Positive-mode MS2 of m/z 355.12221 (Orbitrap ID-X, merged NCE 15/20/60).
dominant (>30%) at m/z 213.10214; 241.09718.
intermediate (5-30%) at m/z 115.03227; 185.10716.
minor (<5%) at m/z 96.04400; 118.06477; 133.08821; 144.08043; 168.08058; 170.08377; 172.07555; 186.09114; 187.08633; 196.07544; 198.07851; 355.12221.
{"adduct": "[M+H]+", "neutral_mass": "354.1150", "precursor_ion": "C18H19N4O2S+", "formula": "C18H18N4O2S", "rdbe": "12", "groups": "amide; benzene ring; thiazole", "smiles": "Cc1ccc(-c2ccc(=O)n(C(C)C(=O)Nc3ncc(C)s3)n2)cc1"}
